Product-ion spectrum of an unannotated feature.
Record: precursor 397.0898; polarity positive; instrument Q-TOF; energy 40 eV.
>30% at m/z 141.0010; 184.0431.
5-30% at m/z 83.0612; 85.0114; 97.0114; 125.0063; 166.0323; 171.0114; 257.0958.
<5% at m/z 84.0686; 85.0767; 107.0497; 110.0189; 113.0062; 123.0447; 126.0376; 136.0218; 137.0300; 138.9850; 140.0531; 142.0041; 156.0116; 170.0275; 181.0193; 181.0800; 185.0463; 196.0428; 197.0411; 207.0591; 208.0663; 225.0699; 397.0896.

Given [M+H]+, one obtains M = 397.0898 - 1.0073 = 396.0825 Da.
Formula: C17H20N2O5S2, +2.9 ppm, RDBE 9 (one of 214 candidates at 10 ppm).
Explaining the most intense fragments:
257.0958 C11H17N2O3S+, loss of C6H4O2S
184.0431 C8H10NO2S+, loss of C9H11NO3S
171.0114 C7H7O3S+, loss of C10H14N2O2S
166.0323 C8H8NOS+, loss of C9H13NO4S
141.0010 C6H5O2S+, loss of C11H16N2O3S
125.0063 C6H5OS+, loss of C11H16N2O4S
97.0114 C5H5S+, loss of C12H16N2O5S
85.0114 C4H5S+, loss of C13H16N2O5S
83.0612 C4H7N2+, loss of C13H14O5S2
Fragment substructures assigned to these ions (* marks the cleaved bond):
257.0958 *N1CCN(S(=O)(=O)c2ccc(OC)cc2)CC1
171.0114 *S(=O)(=O)c1ccc(OC)cc1
141.0010 *Cc1ccsc1C(=O)O
125.0063 *Cc1ccsc1C(*)=O
Record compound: 3-{[4-(4-methoxybenzenesulfonyl)piperazin-1-yl]methyl}thiophene-2-carboxylic acid [C17H20N2O5S2] COc1ccc(S(=O)(=O)N2CCN(Cc3ccsc3C(=O)O)CC2)cc1
